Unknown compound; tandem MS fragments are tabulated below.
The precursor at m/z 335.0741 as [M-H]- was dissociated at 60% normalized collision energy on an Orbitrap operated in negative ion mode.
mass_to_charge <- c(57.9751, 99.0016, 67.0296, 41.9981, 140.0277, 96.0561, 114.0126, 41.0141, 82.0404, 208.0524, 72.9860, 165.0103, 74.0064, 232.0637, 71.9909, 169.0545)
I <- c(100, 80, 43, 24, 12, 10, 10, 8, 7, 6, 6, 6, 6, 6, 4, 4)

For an [M-H]- ion, the uncharged species has mass 335.0741 + 1.0073 = 336.0814 Da.
formula_candidates=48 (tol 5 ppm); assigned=C15H17ClN4OS; error=+0.6 ppm; rdbe=9
Diagnostic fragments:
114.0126 C3H4N3S-, loss of C12H12ClNO
99.0016 C3H3N2S-, loss of C12H13ClN2O
67.0296 C3H3N2-, loss of C12H13ClN2OS
41.9981 CNO-, loss of C14H16ClN3S; cyanate
Parts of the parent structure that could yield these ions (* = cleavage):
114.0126 *N(*)c1nnc(C)s1
99.0016 *c1nnc(C)s1
67.0296 *NC1CN(*)C1
ID: Cc1nnc(N2CC(NC(=O)CCc3cccc(Cl)c3)C2)s1  FORMULA: C15H17ClN4OS
